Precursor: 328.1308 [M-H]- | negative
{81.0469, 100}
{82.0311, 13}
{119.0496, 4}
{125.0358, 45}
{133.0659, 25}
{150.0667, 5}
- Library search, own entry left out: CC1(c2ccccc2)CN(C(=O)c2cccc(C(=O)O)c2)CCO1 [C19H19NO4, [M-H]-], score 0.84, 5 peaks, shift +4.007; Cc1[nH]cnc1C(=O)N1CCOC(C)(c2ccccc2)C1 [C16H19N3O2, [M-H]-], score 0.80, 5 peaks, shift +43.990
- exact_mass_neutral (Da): 329.1376
- Elemental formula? C17H19N3O4
- Substructure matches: carboxylic acid, amide, benzene ring, morpholine, pyrazole
- Best-matching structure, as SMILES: C(=O)(O)c1cnn(C)c1C(=O)N1CCOC(C)(c2ccccc2)C1
- Which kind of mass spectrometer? Bruker timsTOF Pro 2
- Collision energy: 40 eV
- Collision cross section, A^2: 179.7
